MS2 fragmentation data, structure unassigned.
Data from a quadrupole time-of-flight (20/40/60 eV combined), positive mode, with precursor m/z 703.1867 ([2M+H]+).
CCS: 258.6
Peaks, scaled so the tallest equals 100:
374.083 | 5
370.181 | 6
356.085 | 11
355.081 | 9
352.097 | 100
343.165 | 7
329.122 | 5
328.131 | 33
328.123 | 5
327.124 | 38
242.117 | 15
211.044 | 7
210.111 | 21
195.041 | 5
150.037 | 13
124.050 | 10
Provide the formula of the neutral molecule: C15H17N3O5S. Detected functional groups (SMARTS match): carboxylic acid; sulfonamide; benzene ring; pyrazole. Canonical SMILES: N(c1cnn(C)c1C(=O)O)S(=O)(=O)c1ccc2c(c1)CC(C)(C)O2.
